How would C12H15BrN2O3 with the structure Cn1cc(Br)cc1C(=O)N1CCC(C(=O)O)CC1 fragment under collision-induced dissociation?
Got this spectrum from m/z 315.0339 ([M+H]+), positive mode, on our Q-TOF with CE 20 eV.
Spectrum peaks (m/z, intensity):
mass/charge, Intensity, assignment
112.0762, 67, C6H10NO+
156.0664, 65, C7H10NO3+
185.9556, 999, C6H5BrNO+
315.0338, 160, C12H16BrN2O3+
